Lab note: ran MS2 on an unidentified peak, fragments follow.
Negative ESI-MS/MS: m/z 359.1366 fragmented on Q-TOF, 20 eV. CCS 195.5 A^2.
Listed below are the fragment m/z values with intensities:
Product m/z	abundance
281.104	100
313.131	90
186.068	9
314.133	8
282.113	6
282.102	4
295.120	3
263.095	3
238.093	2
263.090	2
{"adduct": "[M+HCOO]-", "formula": "C16H18N4O3", "smiles": "COC1CC(C(N)=O)N(C(=O)c2ccc(-n3ccnc3)cc2)C1"}
